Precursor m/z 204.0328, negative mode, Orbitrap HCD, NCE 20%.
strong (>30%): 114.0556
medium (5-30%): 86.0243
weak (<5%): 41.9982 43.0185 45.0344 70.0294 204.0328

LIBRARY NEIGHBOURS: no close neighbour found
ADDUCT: [M-H]-
FORMULA: C7H11NO4S
GROUPS: carboxylic acid; carbamate; thioether
SMILES: CCOC(=O)N1CSCC1C(=O)O
NAME: Telmesteine
